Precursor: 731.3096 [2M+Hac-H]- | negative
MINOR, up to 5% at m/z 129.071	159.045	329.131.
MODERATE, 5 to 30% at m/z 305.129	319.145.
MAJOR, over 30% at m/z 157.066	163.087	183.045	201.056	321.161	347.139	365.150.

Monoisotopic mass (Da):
336.1474
Based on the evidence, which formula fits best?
C20H20N2O3
Compute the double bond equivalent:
12
SMILES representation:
O=C1OCCC1Nc1ccc(CC(=O)N2CCc3ccccc32)cc1
Which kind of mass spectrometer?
Bruker timsTOF Pro 2
Energy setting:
60 eV
Collision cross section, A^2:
267.6
